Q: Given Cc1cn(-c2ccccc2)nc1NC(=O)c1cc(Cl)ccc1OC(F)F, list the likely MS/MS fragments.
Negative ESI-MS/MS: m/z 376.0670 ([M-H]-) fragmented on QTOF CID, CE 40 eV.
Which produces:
Strong, 30-100%: [326.0704 / 126.9959]
Weak, 0-5%: [172.0865]
